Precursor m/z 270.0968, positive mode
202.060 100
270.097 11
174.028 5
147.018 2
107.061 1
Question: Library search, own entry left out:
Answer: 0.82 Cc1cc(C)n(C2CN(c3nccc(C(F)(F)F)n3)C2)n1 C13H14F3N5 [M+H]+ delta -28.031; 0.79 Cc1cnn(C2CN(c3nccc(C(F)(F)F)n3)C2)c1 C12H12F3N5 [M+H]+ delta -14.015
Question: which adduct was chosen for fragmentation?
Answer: [M+H]+
Question: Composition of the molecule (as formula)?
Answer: C11H10F3N5
Question: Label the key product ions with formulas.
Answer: 202.060 C8H7F3N3+, 174.028 C6H3F3N3+
Question: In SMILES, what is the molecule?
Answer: FC(F)(F)c1ccnc(N2CC(n3cccn3)C2)n1
Question: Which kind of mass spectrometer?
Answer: Bruker timsTOF Pro 2
Question: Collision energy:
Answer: 20 eV
Question: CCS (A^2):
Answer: 155.4
